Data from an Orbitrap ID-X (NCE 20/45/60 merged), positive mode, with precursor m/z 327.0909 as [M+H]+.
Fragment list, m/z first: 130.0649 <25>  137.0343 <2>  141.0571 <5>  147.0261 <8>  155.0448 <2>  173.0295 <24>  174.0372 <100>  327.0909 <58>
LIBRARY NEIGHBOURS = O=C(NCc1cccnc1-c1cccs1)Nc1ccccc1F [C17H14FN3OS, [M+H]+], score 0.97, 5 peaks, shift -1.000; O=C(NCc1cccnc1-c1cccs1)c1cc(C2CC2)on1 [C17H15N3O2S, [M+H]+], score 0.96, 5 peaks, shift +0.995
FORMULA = C16H14N4O2S
FRAGMENTS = 174.0372 C10H8NS+; 173.0295 C10H7NS+
GROUPS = amide, pyridine, thiophene
SMILES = Cn1nc(C(=O)NCc2cccnc2-c2cccs2)ccc1=O
